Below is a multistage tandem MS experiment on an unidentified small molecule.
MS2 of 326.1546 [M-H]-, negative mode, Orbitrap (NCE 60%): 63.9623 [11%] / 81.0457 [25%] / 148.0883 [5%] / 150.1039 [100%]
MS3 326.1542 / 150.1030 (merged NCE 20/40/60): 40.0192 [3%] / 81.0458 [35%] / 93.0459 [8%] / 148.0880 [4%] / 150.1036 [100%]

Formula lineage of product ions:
C15H24N3O3S-, minus C7H12O3S gives C8H12N3-
1. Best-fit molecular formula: C15H25N3O3S
2. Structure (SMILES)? O=S(=O)(CCC1CCCOC1)N1CCCC(c2ccn[nH]2)C1
